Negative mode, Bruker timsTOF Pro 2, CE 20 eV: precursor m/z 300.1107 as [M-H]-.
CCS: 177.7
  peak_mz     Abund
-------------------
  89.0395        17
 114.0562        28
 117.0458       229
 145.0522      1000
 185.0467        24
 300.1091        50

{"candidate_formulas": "C14H15N5O3 (+1.6 ppm), C10H19F3N3O2P (+4.2 ppm), C14H15F4N3 (-7.4 ppm), C12H14F3N5O (+9.7 ppm); 33 CHNOPSFCl formulas within 10 ppm", "formula": "C14H15N5O3", "precursor_ion": "C14H14N5O3-", "fragments": "145.0522 C7H5N4-", "rdbe": "10", "smiles": "O=C(O)C1CCCN1C(=O)Cn1nnc(-c2ccccc2)n1", "name": "(2R)-1-[2-(5-phenyl-2H-1,2,3,4-tetrazol-2-yl)acetyl]pyrrolidine-2-carboxylic acid"}
